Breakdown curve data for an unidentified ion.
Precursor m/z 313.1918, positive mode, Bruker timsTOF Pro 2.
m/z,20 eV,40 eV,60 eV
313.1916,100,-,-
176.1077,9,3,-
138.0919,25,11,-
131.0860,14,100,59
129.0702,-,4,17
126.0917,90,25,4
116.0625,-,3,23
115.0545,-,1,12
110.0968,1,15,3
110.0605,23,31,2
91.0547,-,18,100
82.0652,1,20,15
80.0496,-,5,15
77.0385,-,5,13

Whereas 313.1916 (C19H25N2O2+) is the most intense fragment under gentle conditions, 91.0547 (C7H7+) prevails under harsh ones.
1. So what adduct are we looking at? [M+H]+
2. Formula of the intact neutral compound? C19H24N2O2
3. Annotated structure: CCc1noc(CC)c1CNC(=O)C1CCc2ccccc2C1
4. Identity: N-[(3,5-diethyl-1,2-oxazol-4-yl)methyl]-1,2,3,4-tetrahydronaphthalene-2-carboxamide
